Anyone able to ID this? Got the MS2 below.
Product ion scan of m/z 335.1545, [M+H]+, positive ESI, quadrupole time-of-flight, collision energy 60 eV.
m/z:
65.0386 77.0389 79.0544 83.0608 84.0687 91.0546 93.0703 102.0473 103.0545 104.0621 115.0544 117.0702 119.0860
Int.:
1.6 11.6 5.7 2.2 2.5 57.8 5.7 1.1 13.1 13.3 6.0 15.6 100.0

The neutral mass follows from [M+H]+ as 335.1545 - 1.0073 = 334.1472 Da.
Candidates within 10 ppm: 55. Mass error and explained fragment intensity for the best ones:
C24H18N2 +0.7 ppm, 100%
C16H19F5N2 +1.1 ppm, 100%
C16H22N4O2S +2.6 ppm, 100%
Both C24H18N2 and C16H22N4O2S rationalize the MS/MS pattern to the same extent, and the correct formula is C16H22N4O2S (+2.6 ppm, RDBE 8).
Product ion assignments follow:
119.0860 C9H11+, loss of C7H12N4O2S
117.0702 C9H9+, loss of C7H14N4O2S
104.0621 C8H8+, loss of C8H15N4O2S
103.0545 C8H7+, loss of C8H16N4O2S
91.0546 C7H7+, loss of C9H16N4O2S; benzyl/tropylium
Fragmentation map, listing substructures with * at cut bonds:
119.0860 *Cc1cccc(C)c1C
117.0702 *Cc1cccc(C)c1C
104.0621 *c1cccc(C)c1C
103.0545 *c1cccc(C)c1C
Answer: C16H22N4O2S, Cc1cccc(CN2CCN(S(=O)(=O)c3cc[nH]n3)CC2)c1C
